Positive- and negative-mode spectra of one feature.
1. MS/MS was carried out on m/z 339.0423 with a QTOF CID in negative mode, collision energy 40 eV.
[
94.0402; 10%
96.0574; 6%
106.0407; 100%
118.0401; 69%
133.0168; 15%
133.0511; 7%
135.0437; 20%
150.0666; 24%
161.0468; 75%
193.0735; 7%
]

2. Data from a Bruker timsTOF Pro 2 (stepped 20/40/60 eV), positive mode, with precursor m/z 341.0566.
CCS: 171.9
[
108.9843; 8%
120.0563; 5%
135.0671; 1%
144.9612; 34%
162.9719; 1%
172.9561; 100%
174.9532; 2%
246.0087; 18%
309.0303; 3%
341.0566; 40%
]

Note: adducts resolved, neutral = 340.0496 from 339.0423 as [M-H]-; 340.0493 from 341.0566 as [M+H]+.
- Predicted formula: C14H14Cl2N4O2
- Which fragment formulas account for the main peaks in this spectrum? from the [M+H]+ precursor, 246.0087 C10H10Cl2NO2+, 172.9561 C7H3Cl2O+, 144.9612 C6H3Cl2+, 120.0563 C6H6N3+, 108.9843 C6H2Cl+
- Which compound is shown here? 5-[(2S,4R)-1-(2,3-dichlorobenzoyl)-4-methoxypyrrolidin-2-yl]-1H-1,2,4-triazole
- Any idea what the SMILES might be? COC1CC(c2ncn[nH]2)N(C(=O)c2cccc(Cl)c2Cl)C1
